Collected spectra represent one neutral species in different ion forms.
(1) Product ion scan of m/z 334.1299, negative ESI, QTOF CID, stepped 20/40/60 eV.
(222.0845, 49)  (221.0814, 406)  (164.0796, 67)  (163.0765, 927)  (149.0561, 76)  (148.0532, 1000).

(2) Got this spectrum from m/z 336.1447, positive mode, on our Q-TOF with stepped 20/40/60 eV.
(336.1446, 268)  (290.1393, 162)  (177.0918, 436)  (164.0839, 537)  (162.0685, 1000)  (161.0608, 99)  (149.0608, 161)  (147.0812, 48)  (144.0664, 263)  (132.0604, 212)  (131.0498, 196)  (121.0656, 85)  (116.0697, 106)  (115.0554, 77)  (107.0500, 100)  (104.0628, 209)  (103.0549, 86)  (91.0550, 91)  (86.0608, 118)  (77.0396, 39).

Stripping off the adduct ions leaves 335.1372 from 334.1299 as [M-H]-; 335.1374 from 336.1447 as [M+H]+.
Question: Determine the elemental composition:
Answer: C17H21NO6
Question: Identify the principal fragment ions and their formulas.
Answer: from the [M-H]- precursor, 221.0814 C12H13O4-; 163.0765 C10H11O2-; 148.0532 C9H8O2-
Question: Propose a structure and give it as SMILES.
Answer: CC=Cc1ccc(OCC(=O)N2CCOCC2C(=O)O)c(OC)c1
